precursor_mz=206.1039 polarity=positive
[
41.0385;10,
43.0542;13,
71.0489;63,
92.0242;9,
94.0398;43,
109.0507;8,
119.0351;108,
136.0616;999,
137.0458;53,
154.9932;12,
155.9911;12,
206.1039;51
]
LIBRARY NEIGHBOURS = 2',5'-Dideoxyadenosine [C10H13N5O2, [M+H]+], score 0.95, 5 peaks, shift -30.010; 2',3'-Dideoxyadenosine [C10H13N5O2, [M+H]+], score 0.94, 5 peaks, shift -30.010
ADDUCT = [M+H]+
FORMULA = C9H11N5O
FRAGMENTS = 136.0616 C5H6N5+, 119.0351 C5H3N4+, 71.0489 C4H7O+
DIAGNOSTIC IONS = 136.0616 = protonated adenine
SMILES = Nc1ncnc2c1ncn2C1CCCO1
INSTRUMENT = Orbitrap ID-X
COLLISION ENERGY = stepped or merged NCE 15/20/60
